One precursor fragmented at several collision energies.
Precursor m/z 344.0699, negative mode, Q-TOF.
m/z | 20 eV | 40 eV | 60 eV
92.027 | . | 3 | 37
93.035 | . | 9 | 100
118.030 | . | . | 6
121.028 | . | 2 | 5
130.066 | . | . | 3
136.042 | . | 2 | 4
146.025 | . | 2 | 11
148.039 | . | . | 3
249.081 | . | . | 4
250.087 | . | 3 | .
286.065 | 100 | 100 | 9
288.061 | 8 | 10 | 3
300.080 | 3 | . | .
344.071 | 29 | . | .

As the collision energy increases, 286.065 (C16H13ClNO2-) gives way to 93.035 (C6H5O-) as the dominant ion.
{"adduct": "[M-H]-", "formula": "C18H16ClNO4", "smiles": "O=C(O)COc1cccc(C(=O)N2CCc3c(Cl)cccc3C2)c1"}
